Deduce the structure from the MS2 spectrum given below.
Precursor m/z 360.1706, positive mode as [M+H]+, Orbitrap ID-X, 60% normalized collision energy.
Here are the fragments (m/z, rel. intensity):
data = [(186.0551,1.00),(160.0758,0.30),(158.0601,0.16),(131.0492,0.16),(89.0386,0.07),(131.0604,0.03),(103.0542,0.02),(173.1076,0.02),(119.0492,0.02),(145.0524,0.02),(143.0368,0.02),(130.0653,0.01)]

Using [M+H]+, the arithmetic 360.1706 - 1.0073 gives 359.1633 Da for M.
Mass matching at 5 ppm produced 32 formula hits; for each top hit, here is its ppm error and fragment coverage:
C22H21N3O2 -0.1 ppm, 100%
C14H23ClFN7O -0.9 ppm, 91%
C9H20F3N9O3 -2.2 ppm, 82%
C19H22FN3O3 -3.3 ppm, 100%
C20H26NO3P -4.8 ppm, 97%
Tied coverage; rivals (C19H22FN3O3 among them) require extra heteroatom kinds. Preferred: C22H21N3O2, -0.1 ppm, RDBE 14.
Product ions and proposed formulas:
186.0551 C11H8NO2+, loss of C11H14N2
160.0758 C10H10NO+, loss of C12H12N2O
158.0601 C10H8NO+, loss of C12H14N2O
Substructures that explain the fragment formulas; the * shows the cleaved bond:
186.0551 *C(=O)c1cn(C)c(=O)c2ccccc12
160.0758 *c1cn(C)c(=O)c2ccccc12
158.0601 *c1cn(C)c(=O)c2ccccc12
Candidate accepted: CC(C)n1ccc2c(NC(=O)c3cn(C)c(=O)c4ccccc34)cccc21, C22H21N3O2.
